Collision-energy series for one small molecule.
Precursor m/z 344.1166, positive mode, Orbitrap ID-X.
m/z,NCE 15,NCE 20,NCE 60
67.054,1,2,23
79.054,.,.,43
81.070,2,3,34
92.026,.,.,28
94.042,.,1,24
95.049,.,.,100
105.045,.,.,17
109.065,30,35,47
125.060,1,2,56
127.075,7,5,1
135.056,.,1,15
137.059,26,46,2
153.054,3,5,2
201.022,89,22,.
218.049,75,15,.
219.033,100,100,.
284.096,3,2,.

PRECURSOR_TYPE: [M+H]+. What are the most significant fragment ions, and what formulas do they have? 218.049 C8H12NO4S+; 201.022 C8H9O4S+; 137.059 C8H9O2+; 125.060 C7H9O2+; 109.065 C7H9O+; 95.049 C6H7O+; 94.042 C6H6O+; 92.026 C6H4O+. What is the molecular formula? C15H21NO6S. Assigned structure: COc1ccc(OC)c(S(=O)(=O)NC2(CC(=O)O)CCCC2)c1.
